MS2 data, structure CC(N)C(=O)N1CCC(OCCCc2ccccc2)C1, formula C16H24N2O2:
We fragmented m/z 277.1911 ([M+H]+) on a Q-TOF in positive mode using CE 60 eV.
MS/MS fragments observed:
dominant, 30-100%: 91.0551 [C7H7+]	70.0660 [C4H8N+]. intermediate, 5-30%: 68.0503 [C4H6N+]. minor, 0-5%: 96.0821 [C6H10N+]	65.0389 [C5H5+].
